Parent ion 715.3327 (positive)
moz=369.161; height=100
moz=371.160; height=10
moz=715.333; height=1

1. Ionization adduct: [2M+Na]+
2. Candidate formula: C19H26N2O2S
3. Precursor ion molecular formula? C38H52N4NaO4S2+
4. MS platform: Bruker timsTOF Pro 2
5. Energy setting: stepped 20/40/60 eV
6. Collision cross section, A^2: 264.8
